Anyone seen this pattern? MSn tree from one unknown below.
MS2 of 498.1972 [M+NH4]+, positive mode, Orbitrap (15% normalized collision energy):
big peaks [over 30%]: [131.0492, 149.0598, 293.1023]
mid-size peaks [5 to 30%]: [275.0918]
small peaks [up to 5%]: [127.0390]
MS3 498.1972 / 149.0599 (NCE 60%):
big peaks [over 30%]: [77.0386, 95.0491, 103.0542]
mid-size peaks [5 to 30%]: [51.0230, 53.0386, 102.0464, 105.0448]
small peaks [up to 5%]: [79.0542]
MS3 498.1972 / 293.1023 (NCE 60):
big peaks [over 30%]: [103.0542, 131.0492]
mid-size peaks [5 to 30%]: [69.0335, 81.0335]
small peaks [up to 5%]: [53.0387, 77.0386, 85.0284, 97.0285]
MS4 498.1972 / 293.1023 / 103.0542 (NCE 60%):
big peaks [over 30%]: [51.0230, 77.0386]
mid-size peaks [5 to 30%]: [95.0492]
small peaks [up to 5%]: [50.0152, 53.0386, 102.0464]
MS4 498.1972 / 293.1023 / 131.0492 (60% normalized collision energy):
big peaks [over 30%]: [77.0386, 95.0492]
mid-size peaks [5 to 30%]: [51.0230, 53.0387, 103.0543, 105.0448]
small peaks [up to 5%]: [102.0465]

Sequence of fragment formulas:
C23H32NO11+, minus C14H23NO9 gives C9H9O2+
C23H32NO11+, minus C8H15NO5 gives C15H17O6+, minus C7H10O6 gives C8H7+
C23H32NO11+, minus C8H15NO5 gives C15H17O6+, minus C6H10O5 gives C9H7O+
{"formula": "C23H28O11", "class": "Lipids and lipid-like molecules > Fatty Acyls > Fatty acyl glycosides", "smiles": "COC(=O)C1=CC(O)C(O)C(OC2OC(COC(=O)C=Cc3ccccc3)C(O)C(O)C2O)C1"}
